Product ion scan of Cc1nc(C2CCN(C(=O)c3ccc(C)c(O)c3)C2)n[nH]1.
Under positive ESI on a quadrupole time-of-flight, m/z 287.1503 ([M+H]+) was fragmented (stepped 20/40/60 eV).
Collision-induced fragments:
287.151 , 41
151.099 , 2
135.045 , 100
107.050 , 20
79.055 , 10
77.040 , 19
